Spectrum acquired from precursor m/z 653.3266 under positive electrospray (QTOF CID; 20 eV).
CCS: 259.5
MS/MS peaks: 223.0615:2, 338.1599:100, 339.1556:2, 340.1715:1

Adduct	[2M+Na]+
Formula	C16H21N5O2
Precursor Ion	C32H42N10NaO4+
Rdbe	9
Smiles	CCC1COCCN1C(=O)NCc1cn(-c2ccccc2)nn1
Name	3-ethyl-N-[(1-phenyl-1H-1,2,3-triazol-4-yl)methyl]morpholine-4-carboxamide
